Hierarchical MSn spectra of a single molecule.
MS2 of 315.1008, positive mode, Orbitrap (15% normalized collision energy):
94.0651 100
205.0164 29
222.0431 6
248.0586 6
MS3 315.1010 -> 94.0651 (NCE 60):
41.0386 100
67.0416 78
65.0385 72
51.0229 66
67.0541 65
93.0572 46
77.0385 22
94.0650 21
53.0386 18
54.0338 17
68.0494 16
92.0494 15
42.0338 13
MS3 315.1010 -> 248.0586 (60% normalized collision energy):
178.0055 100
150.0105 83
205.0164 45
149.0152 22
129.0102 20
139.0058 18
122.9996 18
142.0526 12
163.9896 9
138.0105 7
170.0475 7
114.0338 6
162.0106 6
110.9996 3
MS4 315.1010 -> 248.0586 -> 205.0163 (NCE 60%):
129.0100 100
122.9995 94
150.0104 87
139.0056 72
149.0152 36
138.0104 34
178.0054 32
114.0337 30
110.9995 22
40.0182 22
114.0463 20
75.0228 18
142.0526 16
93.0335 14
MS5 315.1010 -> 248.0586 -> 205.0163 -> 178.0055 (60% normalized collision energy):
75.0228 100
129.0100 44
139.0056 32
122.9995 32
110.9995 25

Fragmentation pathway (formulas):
C16H16ClN4O+ -(C10H8ClN3O)-> C6H8N+
C16H16ClN4O+ -(C4H5N)-> C12H11ClN3O+ -(C2H5N)-> C10H6ClN2O+ -(CHN)-> C9H5ClNO+
Question: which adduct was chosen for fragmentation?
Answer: [M+H]+
Question: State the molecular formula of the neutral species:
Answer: C16H15ClN4O
Question: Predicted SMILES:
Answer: c1c(Cl)cccc1-c1[nH]ncc1C(=O)NC(C)c1ccc[nH]1
